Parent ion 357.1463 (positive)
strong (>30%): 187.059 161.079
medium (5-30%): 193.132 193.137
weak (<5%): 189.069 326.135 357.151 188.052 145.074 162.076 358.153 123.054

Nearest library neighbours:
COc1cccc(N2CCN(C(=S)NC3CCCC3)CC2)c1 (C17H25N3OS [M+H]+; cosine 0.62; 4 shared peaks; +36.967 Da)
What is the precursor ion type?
[M+Na]+
Formula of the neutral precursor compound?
C15H22N6OS
Output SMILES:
CCCc1nc(NC(=O)NCc2nnc3n2CCC3)sc1CC
Instrument:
Bruker timsTOF Pro 2
Which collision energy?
20 eV
CCS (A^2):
192.0
